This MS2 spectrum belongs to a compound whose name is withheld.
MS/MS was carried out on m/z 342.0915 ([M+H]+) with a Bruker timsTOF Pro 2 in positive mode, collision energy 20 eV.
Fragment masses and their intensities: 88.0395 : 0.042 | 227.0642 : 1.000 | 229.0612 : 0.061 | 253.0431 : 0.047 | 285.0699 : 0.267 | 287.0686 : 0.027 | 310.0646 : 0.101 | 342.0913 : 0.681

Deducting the [M+H]+ adduct from the precursor gives 342.0915 - 1.0073 = 341.0842 Da.
86 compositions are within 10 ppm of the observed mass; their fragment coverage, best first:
C10H21ClN5O2PS 0.0 ppm, 100%
C9H16F5N3O3S +2.8 ppm, 100%
C13H14F2N5O2P -3.2 ppm, 100%
C15H17FNO5P +4.1 ppm, 100%
C17H15N3O3S +2.4 ppm, 98%
Fragments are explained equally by C17H15N3O3S and C9H16F5N3O3S; identified formula C17H15N3O3S (+2.4 ppm, RDBE 12).
Fragment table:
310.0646 C16H12N3O2S+, loss of methanol (CH4O)
253.0431 C14H9N2OS+, loss of C3H7NO2
227.0642 C13H11N2S+, loss of C4H5NO3
88.0395 C3H6NO2+, loss of C14H10N2OS
Fragment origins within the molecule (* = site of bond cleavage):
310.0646 *C(=O)NCC(=O)Nc1nc(-c2ccc3ccccc3c2)cs1
253.0431 *C(=O)Nc1nc(-c2ccc3ccccc3c2)cs1
227.0642 *Nc1nc(-c2ccc3ccccc3c2)cs1
88.0395 *CNC(=O)OC
Structure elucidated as COC(=O)NCC(=O)Nc1nc(-c2ccc3ccccc3c2)cs1; its formula is C17H15N3O3S.
